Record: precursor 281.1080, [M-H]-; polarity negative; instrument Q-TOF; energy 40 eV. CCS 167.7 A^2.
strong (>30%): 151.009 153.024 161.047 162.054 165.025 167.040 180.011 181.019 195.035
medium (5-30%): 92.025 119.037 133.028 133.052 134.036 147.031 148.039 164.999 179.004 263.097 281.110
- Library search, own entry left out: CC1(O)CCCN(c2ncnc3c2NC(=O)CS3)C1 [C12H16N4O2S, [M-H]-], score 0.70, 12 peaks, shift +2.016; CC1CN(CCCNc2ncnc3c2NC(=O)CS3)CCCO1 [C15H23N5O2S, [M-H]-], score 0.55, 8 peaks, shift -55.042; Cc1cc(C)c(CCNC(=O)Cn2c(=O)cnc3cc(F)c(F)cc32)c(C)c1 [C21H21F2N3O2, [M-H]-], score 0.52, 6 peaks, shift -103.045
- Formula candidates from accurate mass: C10H12F2N8 (-0.1 ppm), C12H24ClO3P (+0.4 ppm), C12H18N4O2S (+0.8 ppm), C10H23N2O3PS (-5.0 ppm), C10H17F3N4S (+9.5 ppm); 26 CHNOPSFCl formulas within 10 ppm
- Give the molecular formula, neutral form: C12H18N4O2S
- Identify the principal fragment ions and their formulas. 195.035 C7H7N4OS-, 181.019 C6H5N4OS-, 167.040 C6H7N4S-, 165.025 C6H5N4S-, 161.047 C7H5N4O-, 153.024 C5H5N4S-, 151.009 C5H3N4S-, 133.052 C6H5N4-
- Degrees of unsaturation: 6
- Name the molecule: 4-[(2-ethyl-2-hydroxybutyl)amino]-5H,6H,7H-pyrimido[4,5-b][1,4]thiazin-6-one
- Structure, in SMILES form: CCC(O)(CC)CNc1ncnc2c1NC(=O)CS2
